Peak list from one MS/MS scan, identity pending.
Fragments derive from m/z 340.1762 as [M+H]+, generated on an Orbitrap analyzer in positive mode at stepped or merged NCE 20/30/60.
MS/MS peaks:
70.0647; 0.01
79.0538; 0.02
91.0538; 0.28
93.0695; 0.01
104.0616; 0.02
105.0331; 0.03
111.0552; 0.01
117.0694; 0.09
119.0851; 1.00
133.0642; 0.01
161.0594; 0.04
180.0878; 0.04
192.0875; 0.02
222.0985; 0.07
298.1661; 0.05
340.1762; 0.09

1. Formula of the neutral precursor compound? C18H21N5O2
2. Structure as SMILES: Cc1nc2nc(N(Cc3ccc(CC)cc3)C(C)=O)[nH]n2c(=O)c1C
3. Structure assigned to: N-{5,6-DIMETHYL-7-OXO-4H,7H-[1,2,4]TRIAZOLO[1,5-A]PYRIMIDIN-2-YL}-N-[(4-ETHYLPHENYL)METHYL]ACETAMIDE
